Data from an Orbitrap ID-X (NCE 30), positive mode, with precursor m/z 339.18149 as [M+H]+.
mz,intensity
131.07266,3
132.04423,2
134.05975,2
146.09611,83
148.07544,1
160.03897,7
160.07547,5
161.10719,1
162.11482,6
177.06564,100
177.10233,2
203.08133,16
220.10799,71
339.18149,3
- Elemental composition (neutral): C19H22N4O2
- Write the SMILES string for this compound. CN1CCN(C(=O)c2ccc(CNC(N)=O)cc2)Cc2ccccc21
